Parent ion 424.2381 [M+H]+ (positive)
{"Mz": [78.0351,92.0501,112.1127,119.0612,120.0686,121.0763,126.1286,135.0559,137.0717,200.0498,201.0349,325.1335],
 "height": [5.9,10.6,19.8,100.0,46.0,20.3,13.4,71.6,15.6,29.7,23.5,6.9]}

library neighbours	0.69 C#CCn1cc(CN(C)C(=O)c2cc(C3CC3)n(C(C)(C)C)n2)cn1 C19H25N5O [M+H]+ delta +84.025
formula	C20H33N5O3S
smiles	CC1CCN(CCNc2ccc(S(=O)(=O)NCCC3CC(=O)N(C)C3)cn2)CC1
name	N-[2-(1-methyl-5-oxopyrrolidin-3-yl)ethyl]-6-{[2-(4-methylpiperidin-1-yl)ethyl]amino}pyridine-3-sulfonamide
instrument	Bruker timsTOF Pro 2
collision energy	60 eV
ccs	194.4
